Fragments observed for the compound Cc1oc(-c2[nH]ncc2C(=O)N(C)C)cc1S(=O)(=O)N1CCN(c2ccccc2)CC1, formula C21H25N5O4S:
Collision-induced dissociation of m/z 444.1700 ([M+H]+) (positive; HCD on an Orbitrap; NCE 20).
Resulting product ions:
444.1697(1000) = C21H26N5O4S+;
162.1151(459) = C10H14N2+;
399.1122(273) = C19H19N4O4S+;
161.1073(240) = C10H13N2+;
159.0916(83) = C10H11N2+;
120.0808(71) = C8H10N+;
160.0995(67) = C10H12N2+;
225.0696(43)
